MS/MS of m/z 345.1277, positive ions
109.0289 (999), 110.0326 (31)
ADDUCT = [M+H]+
FORMULA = C18H20N2O3S
FRAGMENTS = 109.0289 C6H5O2+
SMILES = Cc1cccc(NC(=O)C2CSCN2C(=O)c2occc2C)c1C
INSTRUMENT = Bruker timsTOF Pro 2
COLLISION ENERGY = 40 eV
CCS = 259.3
